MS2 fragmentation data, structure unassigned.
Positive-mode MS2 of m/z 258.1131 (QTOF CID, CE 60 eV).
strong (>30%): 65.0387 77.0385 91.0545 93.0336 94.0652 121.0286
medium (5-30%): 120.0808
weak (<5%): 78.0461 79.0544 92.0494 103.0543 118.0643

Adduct [M+H]+ -> M = 258.1131 - 1.0073 = 257.1058 Da
19 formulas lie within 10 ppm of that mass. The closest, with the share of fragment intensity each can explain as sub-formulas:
C8H15N7OS -0.2 ppm, 100%
C12H16FNO4 -2.0 ppm, 100%
C15H15NO3 +2.5 ppm, 100%
C10H16ClN5O +5.8 ppm, 100%
C9H16N5O2P +6.5 ppm, 100%
Coverage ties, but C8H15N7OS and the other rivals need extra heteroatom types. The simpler C15H15NO3 is right (+2.5 ppm; RDBE 9).
How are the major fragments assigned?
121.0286 C7H5O2+, loss of C8H11NO
120.0808 C8H10N+, loss of C7H6O3
94.0652 C6H8N+, loss of C9H8O3
93.0336 C6H5O+, loss of C9H11NO2
91.0545 C7H7+, loss of C8H9NO3
77.0385 C6H5+, loss of C9H11NO3; phenyl
65.0387 C5H5+, loss of C10H11NO3
Likely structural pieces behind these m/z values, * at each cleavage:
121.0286 *Oc1ccccc1C(*)=O
94.0652 *Nc1ccccc1
93.0336 *Oc1ccccc1*
77.0385 *c1ccccc1
Solution: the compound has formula C15H15NO3 and SMILES O=C(Nc1ccccc1)c1ccccc1OCCO.
